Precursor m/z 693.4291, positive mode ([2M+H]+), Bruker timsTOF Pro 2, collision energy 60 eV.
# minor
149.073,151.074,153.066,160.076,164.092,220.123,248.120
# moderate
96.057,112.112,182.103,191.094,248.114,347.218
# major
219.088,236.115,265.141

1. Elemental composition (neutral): C17H26N6O2
2. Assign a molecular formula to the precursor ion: C34H53N12O4+
3. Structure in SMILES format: Cc1nnc2n1CC(C(N)=O)N(C(=O)C1CN(C3CCCCC3)C1)C2
